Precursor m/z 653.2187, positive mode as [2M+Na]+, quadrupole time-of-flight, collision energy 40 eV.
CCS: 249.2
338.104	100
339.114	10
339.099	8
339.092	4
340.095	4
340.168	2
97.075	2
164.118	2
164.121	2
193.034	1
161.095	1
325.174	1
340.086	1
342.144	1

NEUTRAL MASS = 315.1154
FORMULA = C15H17N5OS
PRECURSOR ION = C30H34N10NaO2S2+
SMILES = Cc1cnn(C2CN(C(C)c3nnc(-c4cccs4)o3)C2)c1
